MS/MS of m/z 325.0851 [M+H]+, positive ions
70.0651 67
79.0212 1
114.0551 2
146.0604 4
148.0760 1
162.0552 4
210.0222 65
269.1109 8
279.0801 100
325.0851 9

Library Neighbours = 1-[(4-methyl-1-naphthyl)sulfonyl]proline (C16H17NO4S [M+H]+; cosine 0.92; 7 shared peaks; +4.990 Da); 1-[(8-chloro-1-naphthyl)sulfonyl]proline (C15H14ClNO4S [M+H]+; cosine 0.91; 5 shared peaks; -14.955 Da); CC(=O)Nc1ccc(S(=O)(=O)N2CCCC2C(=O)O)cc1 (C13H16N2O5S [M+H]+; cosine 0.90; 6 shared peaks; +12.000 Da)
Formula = C14H16N2O5S
Neutral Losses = CH2O2 (formic acid (or H2O + CO)) to 279.0801
Smiles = CN1C(=O)Cc2cc(S(=O)(=O)N3CCCC3C(=O)O)ccc21
Instrument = Orbitrap ID-X
Collision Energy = NCE 15%
